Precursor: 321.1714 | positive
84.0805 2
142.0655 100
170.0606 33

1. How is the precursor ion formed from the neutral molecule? [M+H]+
2. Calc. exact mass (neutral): 320.1637
3. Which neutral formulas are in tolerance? C19H20N4O (+1.3 ppm), C16H24N4OS (-9.2 ppm), C10H23F3N4O4 (-9.4 ppm); 31 CHNOPSFCl formulas within 10 ppm
4. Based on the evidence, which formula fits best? C19H20N4O
5. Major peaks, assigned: 170.0606 C11H8NO+, 142.0655 C10H8N+
6. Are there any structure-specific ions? 84.0805 = tetrahydropyridinium (piperidine type)
7. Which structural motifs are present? amide; benzene ring; pyridine; piperidine; pyrazole
8. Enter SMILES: C(C(=O)N1CCCC(n2cccn2)C1)c1cccc2cccnc12
9. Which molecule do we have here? 1-[3-(1H-pyrazol-1-yl)piperidin-1-yl]-2-(quinolin-8-yl)ethan-1-one
10. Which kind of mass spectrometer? Bruker timsTOF Pro 2
11. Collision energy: 40 eV
12. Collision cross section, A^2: 170.3
